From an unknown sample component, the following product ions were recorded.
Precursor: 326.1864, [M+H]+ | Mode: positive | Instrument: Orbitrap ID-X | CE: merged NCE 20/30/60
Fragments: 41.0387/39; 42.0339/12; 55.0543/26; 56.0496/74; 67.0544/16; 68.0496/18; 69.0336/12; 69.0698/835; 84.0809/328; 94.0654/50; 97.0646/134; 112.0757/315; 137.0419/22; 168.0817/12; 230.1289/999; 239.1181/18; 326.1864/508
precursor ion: C19H24N3O2+
fragments: 230.1289 C13H16N3O+; 84.0809 C5H10N+; 69.0698 C5H9+
diagnostic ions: 84.0809 = tetrahydropyridinium (piperidine type)
formula: C19H23N3O2
rdbe: 10
groups: amide; benzene ring; piperidine
smiles: O=C(C1CCCC1)N1CCC(c2noc(-c3ccccc3)n2)CC1
name: 1-CYCLOPENTANECARBONYL-4-(5-PHENYL-1,2,4-OXADIAZOL-3-YL)PIPERIDINE
